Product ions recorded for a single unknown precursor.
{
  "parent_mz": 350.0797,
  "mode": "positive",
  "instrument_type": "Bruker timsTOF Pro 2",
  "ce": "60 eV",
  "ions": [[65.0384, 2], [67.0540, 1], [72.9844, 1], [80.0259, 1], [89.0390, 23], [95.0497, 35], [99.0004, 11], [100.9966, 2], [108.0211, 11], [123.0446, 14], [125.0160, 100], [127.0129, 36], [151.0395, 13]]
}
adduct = [M+H]+
formula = C17H16ClNO5
smiles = C(=O)(O)CN(Cc1ccc(Cl)cc1)C(=O)c1cc(OC)ccc1O
name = 2-{N-[(4-chlorophenyl)methyl]-1-(2-hydroxy-5-methoxyphenyl)formamido}acetic acid
